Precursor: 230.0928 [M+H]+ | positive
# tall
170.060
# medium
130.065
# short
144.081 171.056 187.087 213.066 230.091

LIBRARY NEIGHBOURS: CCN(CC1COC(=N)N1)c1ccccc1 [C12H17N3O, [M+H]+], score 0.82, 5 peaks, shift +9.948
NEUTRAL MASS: 229.0851
CANDIDATE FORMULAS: C12H11N3O2 (+1.7 ppm), C7H14F3N3S (-2.3 ppm), C6H17Cl2N5 (-2.5 ppm); 5 CHNOPSFCl formulas within 5 ppm
FORMULA: C12H11N3O2
FRAGMENTS: 213.066 C12H9N2O2+; 170.060 C11H8NO+; 130.065 C9H8N+
DIAGNOSTIC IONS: 130.065 = indolylmethyl (quinolinium)
CLASS: Indoles and derivatives / Indoles
NAME: (5R)-2-imino-5-(1H-indol-3-ylmethyl)-5H-1,3-oxazol-4-ol
SMILES: NC1=NC(=O)C(Cc2c[nH]c3ccccc23)O1
REPORTED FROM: Streptomyces griseus
INSTRUMENT: Orbitrap ID-X
COLLISION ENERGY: NCE 20
